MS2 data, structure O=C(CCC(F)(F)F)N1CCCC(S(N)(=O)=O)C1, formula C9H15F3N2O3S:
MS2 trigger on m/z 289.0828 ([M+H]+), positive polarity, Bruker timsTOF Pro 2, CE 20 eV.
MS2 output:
# Dominant (above 30% of base peak)
84.081 [C5H10N+],208.095 [C9H13F3NO+],289.083 [C9H16F3N2O3S+]
# Intermediate (5-30%)
165.070 [C5H13N2O2S+],272.057 [C9H13F3NO3S+]
# Minor (below 5%)
188.089
CCS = 151.1
